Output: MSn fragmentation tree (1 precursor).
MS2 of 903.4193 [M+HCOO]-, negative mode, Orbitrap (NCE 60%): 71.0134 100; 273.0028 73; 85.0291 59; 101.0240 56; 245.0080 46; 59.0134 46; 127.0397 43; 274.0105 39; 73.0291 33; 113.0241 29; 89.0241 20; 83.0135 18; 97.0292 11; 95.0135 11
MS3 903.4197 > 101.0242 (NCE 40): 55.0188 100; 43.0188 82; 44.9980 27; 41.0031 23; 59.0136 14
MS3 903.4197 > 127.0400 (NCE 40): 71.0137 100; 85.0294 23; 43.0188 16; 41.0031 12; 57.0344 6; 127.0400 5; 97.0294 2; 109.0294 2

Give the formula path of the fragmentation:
C43H67O20- -(C39H62O17)-> C4H5O3-
C43H67O20- -(C37H60O17)-> C6H7O3-
formula: C42H66O18
smiles: COC1CC(OC2CCC3(C)C(CCC4C3CCC3(C)C(C5=CC(=O)OC5)C(O)CC43O)C2)OC(C)C1OC1OC(COC2OC(CO)C(O)C(O)C2O)C(O)C(O)C1O
